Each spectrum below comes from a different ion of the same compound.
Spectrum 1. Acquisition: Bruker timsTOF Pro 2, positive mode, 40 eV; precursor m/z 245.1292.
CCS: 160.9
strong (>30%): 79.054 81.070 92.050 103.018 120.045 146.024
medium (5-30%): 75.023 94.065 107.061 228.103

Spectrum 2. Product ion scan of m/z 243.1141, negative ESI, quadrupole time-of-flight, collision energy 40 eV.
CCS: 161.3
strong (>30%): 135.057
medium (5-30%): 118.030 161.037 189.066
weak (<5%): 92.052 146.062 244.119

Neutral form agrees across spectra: 244.1219 from 245.1292 as [M+H]+; 244.1214 from 243.1141 as [M-H]-.
Question: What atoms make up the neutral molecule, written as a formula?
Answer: C14H16N2O2
Question: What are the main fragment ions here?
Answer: from the [M-H]- precursor, 189.066 C10H9N2O2-, 161.037 C8H5N2O2-, 135.057 C7H7N2O-, 118.030 C7H4NO-, 92.052 C6H6N-
Question: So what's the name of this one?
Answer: 3-(cyclohex-3-ene-1-amido)benzamide
Question: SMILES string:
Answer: NC(=O)c1cccc(NC(=O)C2CC=CCC2)c1
